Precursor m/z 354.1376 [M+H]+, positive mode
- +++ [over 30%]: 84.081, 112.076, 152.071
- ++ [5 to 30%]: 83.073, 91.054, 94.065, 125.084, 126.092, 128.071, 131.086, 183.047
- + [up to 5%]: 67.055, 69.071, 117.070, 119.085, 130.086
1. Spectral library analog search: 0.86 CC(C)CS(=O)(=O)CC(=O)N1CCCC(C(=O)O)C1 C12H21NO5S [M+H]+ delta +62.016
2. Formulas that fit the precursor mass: C17H23NO5S (+1.8 ppm), C18H25ClNO2P (-2.3 ppm), C19H25Cl2NO (-2.8 ppm), C18H24FNOS2 (+5.6 ppm), C16H24N3O2PS (-6.7 ppm); 67 CHNOPSFCl formulas within 10 ppm
3. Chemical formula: C17H23NO5S
4. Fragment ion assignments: 152.071 C8H10NO2+, 112.076 C6H10NO+, 94.065 C6H8N+, 91.054 C7H7+, 84.081 C5H10N+
5. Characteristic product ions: 91.054 = benzyl/tropylium, 84.081 = tetrahydropyridinium (piperidine type)
6. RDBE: 7
7. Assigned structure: O=C(O)C1CCCN(C(=O)CS(=O)(=O)CCCc2ccccc2)C1
8. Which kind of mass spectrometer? Bruker timsTOF Pro 2
9. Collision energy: 40 eV
10. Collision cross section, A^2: 254.8
